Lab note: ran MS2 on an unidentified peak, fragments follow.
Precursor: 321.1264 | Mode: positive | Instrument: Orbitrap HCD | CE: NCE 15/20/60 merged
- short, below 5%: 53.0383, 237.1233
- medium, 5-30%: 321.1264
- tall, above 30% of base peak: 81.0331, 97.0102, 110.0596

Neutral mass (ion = [M+H]+): 321.1264 - 1.0073 = 320.1191 Da.
Of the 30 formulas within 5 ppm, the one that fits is C16H20N2O3S (-1.1 ppm, RDBE 8).
Product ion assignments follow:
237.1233 C12H17N2O3+, loss of C4H4S
110.0596 C6H8NO+, loss of C10H13NO2S
97.0102 C5H5S+, loss of C11H16N2O3
81.0331 C5H5O+, loss of C11H16N2O2S
53.0383 C4H5+, loss of C12H16N2O3S
Each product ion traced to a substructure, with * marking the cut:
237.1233 *CN(Cc1ccoc1)C(=O)NC1CCOCC1
110.0596 *CN(*)Cc1ccoc1
97.0102 *Cc1cccs1
81.0331 *Cc1ccoc1
Spectrum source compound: O=C(NC1CCOCC1)N(Cc1ccoc1)Cc1cccs1, C16H20N2O3S.
